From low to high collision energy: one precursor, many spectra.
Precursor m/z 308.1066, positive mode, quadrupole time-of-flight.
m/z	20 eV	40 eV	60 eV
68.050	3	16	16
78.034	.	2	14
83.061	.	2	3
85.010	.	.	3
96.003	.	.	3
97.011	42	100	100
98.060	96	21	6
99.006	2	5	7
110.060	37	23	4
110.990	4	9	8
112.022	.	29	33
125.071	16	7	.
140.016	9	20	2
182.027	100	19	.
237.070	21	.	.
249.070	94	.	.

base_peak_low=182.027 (C8H8NO2S+); base_peak_high=97.011 (C5H5S+)
Q: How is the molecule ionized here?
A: [M+H]+
Q: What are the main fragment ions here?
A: 249.070 C12H13N2O2S+; 237.070 C11H13N2O2S+; 182.027 C8H8NO2S+; 140.016 C6H6NOS+; 125.071 C6H9N2O+; 112.022 C5H6NS+; 110.060 C6H8NO+; 98.060 C5H8NO+
Q: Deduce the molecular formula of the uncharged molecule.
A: C14H17N3O3S
Q: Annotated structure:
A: CC(=O)NCc1ccc(C(=O)NCc2c(C)noc2C)s1
